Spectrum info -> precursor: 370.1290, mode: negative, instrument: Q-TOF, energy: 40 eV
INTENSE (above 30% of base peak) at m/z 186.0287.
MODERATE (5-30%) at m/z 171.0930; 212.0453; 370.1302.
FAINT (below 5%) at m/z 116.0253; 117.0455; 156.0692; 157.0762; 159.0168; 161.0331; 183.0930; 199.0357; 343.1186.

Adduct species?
[M-H]-
Molecular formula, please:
C19H16F3N5
Structure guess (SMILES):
c1(C#N)ccc(C(F)(F)F)nc1N1CCC(c2nc3ccccc3[nH]2)CC1
